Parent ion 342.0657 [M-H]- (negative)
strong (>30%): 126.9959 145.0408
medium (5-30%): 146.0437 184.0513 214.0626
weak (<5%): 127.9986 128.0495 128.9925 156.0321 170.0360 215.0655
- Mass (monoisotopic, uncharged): 343.0724
- MolecularFormula: C17H14ClN3O3
- Assigned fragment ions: 214.0626 C11H8N3O2-; 184.0513 C10H6N3O-; 170.0360 C9H4N3O-; 145.0408 C8H5N2O-; 126.9959 C6H4ClO-
- Rings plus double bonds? 12
- SMILES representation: O=C(NCCOc1ccc(Cl)cc1)c1n[nH]c(=O)c2ccccc12
- So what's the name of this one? N-[2-(4-chlorophenoxy)ethyl]-4-oxo-3,4-dihydrophthalazine-1-carboxamide
- Which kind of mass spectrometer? Bruker timsTOF Pro 2
- Energy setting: 40 eV
- CCS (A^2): 186.2
